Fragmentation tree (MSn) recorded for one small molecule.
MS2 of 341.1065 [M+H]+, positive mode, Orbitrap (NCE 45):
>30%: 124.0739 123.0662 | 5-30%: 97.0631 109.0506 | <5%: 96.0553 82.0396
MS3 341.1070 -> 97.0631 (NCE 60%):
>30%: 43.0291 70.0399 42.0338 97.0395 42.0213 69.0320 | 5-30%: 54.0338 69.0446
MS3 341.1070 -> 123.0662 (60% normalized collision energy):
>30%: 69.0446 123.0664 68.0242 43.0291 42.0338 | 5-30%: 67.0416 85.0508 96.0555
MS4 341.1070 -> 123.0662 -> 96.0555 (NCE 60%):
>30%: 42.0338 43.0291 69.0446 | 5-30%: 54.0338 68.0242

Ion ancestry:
C17H17N4O2S+ -(C13H10NO2S)-> C4H7N3+
C17H17N4O2S+ -(C12H10O2S)-> C5H7N4+ -(CHN)-> C4H6N3+
Formula: C17H16N4O2S
Smiles: O=S(=O)(c1cccc(-c2ccccc2)c1)N1CCCn2ncnc21
